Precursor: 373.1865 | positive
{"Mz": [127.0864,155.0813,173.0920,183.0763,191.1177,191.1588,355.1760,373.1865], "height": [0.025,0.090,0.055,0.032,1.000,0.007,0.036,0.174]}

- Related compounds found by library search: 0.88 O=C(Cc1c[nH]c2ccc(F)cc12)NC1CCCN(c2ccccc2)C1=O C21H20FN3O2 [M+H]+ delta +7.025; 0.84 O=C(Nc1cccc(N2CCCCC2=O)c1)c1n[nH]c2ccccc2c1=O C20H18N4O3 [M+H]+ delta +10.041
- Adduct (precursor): [M+H]+
- Possible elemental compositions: C15H28F3N2O3P (+0.7 ppm), C19H24N4O4 (-1.4 ppm), C11H26ClFN8O3 (-2.2 ppm), C12H30ClN6O3P (-3.6 ppm), C18H27F2N2O2P (+3.8 ppm); 35 CHNOPSFCl formulas within 5 ppm
- Top-ranked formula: C19H24N4O4
- Canonical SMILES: CCC1(C)NC(=O)N(CC(=O)Nc2ccc3c(c2)CCCN3C(C)=O)C1=O
- Instrument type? Orbitrap ID-X
- Collision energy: 20% (normalized)
